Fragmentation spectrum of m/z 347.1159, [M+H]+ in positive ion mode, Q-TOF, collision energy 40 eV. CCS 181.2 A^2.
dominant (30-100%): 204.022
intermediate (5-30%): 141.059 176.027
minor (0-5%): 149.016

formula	C18H19ClN2O3
smiles	Cc1ccc2cc(Cl)cc(C(=O)N3CCC(CC(=O)O)CC3)c2n1
